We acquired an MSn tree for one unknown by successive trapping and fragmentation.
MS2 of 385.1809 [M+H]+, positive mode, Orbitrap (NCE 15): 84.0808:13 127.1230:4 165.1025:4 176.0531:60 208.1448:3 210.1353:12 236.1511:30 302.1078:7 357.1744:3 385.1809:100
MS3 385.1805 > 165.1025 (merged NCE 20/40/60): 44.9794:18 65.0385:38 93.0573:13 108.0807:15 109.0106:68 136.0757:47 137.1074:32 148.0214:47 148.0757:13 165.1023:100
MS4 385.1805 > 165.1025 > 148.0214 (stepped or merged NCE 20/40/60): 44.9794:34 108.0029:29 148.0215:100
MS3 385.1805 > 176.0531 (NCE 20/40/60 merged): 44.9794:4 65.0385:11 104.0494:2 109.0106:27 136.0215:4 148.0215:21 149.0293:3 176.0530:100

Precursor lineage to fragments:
C19H25N6OS+ -(C9H15N5O)-> C10H10NS+
formula: C19H24N6OS
smiles: Cc1c(C(=O)NC(C)Cc2nc3ccccc3s2)nnn1C1CCNCC1
